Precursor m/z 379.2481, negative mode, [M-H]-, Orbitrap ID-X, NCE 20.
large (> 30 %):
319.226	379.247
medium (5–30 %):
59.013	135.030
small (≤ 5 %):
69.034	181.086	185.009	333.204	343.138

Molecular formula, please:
C22H36O5
Do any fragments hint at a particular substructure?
59.013 = acetate or sugar cross-ring ion
Assign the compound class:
Lipids and lipid-like molecules > Prenol lipids > Diterpenoids
Candidate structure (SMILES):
CC(=O)OC1C(O)C(C)=C(CCC(C)CC(=O)O)C2(C)CCCC(C)(C)C12
